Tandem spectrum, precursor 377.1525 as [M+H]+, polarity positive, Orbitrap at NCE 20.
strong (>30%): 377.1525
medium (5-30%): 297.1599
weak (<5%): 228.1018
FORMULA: C19H24N2O4S
FRAGMENTS: 297.1599 C18H21N2O2+
RDBE: 9
SMILES: CS(=O)(=O)Cc1c(C(=O)N2CCC(N3CCCC3)C2)oc2ccccc12
NAME: 1'-[3-(methanesulfonylmethyl)-1-benzofuran-2-carbonyl]-1,3'-bipyrrolidine
